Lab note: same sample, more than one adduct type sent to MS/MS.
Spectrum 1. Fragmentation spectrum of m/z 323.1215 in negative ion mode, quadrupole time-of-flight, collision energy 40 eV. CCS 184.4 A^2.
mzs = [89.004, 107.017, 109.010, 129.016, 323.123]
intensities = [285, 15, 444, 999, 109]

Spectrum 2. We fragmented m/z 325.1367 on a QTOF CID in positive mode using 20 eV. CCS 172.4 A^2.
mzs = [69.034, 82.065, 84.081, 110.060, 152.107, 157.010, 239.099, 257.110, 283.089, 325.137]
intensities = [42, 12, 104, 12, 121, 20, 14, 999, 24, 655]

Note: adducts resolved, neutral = 324.1288 from 323.1215 as [M-H]-; 324.1294 from 325.1367 as [M+H]+.
- Molecular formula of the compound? C16H18F2N2O3
- Give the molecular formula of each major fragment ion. from the [M-H]- precursor, 129.016 C6H3F2O-
- Canonical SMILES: O=C(NC1CCN(C(=O)C2CC2)CC1)c1c(F)ccc(O)c1F
